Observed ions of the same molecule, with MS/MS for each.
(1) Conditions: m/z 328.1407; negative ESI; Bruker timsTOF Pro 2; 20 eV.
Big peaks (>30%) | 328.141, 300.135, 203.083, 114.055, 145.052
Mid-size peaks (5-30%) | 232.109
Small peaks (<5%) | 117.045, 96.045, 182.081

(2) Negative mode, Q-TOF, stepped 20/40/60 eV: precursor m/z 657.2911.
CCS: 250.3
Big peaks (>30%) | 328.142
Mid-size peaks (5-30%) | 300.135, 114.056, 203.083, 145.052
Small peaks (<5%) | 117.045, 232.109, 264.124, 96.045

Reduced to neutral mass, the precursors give 329.1480 from 328.1407 as [M-H]-; 329.1492 from 657.2911 as [2M-H]-.
Elemental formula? C16H19N5O3. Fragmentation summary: from the [2M-H]- precursor, 328.142 C16H18N5O3-; 145.052 C7H5N4-; 114.056 C5H8NO2-. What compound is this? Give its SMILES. O=C(O)C1CCN(C(=O)CCCn2nnc(-c3ccccc3)n2)C1.
